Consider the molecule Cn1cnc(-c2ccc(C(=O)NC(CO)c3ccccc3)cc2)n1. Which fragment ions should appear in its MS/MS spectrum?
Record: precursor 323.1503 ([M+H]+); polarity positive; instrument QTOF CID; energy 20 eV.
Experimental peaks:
{"data": [[121.065, 7, "C8H9O+"], [160.088, 5, "C9H10N3+"], [186.067, 100, "C10H8N3O+"], [203.093, 62, "C10H11N4O+"], [306.127, 3], [323.152, 2, "C18H19N4O2+"]]}
